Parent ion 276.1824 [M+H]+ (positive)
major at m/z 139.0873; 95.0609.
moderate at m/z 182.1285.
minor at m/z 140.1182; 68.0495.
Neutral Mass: 275.1746
Candidate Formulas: C14H21N5O (+1.9 ppm), C14H29NS2 (+3.6 ppm), C13H26ClN3O (-4.8 ppm), C13H25NO5 (+6.7 ppm); 7 CHNOPSFCl formulas within 10 ppm
Formula: C14H21N5O
Rdbe: 7
Smiles: Cc1nnc(C2CCCN(Cc3c[nH]nc3C)C2C)o1
Name: (2S,3S)-2-methyl-3-(5-methyl-1,3,4-oxadiazol-2-yl)-1-[(3-methyl-1H-pyrazol-4-yl)methyl]piperidine
Instrument: Bruker timsTOF Pro 2
Collision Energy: 40 eV
Ccs: 164.3
